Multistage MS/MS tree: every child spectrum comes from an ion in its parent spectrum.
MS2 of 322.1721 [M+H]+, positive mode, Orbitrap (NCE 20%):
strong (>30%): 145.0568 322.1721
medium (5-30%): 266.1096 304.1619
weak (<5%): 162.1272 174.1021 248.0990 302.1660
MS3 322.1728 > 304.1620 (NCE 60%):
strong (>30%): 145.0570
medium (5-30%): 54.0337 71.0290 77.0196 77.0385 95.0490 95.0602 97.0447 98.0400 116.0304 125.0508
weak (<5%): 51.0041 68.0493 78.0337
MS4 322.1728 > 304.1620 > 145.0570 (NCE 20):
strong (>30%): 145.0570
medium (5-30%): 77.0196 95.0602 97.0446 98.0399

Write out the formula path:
C17H22F2N3O+ -(H2O)-> C17H20F2N3+ -(C11H13N)-> C6H7F2N2+
- State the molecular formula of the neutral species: C17H21F2N3O
- Annotated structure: CCC(C)c1ccc(NC(=O)Cn2nc(C(F)F)cc2C)cc1
